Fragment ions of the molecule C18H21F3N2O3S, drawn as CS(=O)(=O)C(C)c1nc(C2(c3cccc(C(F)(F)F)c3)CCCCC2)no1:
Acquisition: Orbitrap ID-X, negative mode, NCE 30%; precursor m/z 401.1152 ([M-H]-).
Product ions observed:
63.962 9 O2S-
78.985 100 CH3O2S-
158.986 9 C4H3N2O3S-
174.009 7
273.147 5
401.116 6 C18H20F3N2O3S-
